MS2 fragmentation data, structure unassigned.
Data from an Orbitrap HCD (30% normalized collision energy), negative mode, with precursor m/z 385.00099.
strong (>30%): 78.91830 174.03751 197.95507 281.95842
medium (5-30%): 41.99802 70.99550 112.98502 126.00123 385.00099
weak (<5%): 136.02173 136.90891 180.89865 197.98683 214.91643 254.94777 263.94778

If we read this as [M-H]-, the neutral should be 385.00099 + 1.0073 = 386.0083 Da.
The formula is C18H15BrN2OS (-1.5 ppm, RDBE 12).
Assign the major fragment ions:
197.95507 C7H5BrNO-, loss of C11H9NS
174.03751 C10H8NS-, loss of C8H6BrNO
78.91830 Br-, loss of C18H14N2OS; bromide
41.99802 CNO-, loss of C17H14BrNS; cyanate
Interpreted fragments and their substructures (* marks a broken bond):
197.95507 *NC(=O)c1cccc(Br)c1
174.03751 *c1sc(-c2ccccc2)nc1C
In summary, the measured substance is c1ccc(Br)cc1C(=O)NCc1sc(-c2ccccc2)nc1C, of composition C18H15BrN2OS.
